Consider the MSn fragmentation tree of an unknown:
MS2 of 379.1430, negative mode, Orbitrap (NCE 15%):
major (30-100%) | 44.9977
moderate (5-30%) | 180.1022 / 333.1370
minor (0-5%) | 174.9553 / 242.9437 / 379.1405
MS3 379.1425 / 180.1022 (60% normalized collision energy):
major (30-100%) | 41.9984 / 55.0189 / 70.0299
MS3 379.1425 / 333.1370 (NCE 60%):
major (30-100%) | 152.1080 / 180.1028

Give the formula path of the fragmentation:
C19H24ClN2O4-, minus C9H10ClNO2 gives C10H14NO2-
C19H24ClN2O4-, minus CH2O2 gives C18H22ClN2O2-
Ionization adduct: [M+HCOO]-. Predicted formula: C18H23ClN2O2. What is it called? 1-(3-chloro-4-methylphenyl)-N-cyclohexyl-5-oxopyrrolidine-3-carboxamide. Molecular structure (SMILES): Cc1ccc(N2CC(C(=O)NC3CCCCC3)CC2=O)cc1Cl.
